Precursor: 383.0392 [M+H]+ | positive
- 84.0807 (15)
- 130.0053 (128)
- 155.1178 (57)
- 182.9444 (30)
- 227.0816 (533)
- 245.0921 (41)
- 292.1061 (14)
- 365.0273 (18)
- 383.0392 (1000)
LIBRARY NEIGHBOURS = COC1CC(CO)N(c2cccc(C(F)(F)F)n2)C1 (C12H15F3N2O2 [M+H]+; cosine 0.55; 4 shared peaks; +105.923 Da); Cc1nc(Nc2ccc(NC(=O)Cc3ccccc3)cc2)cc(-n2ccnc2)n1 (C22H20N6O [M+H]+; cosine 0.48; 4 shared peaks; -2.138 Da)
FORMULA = C19H15BrN2O2
FRAGMENTS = 227.0816 C13H11N2O2+
RDBE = 13
SMILES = CC(=O)c1nn(-c2cccc(C)c2)cc1C(=O)c1cccc(Br)c1
INSTRUMENT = Orbitrap ID-X
COLLISION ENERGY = 20% (normalized)
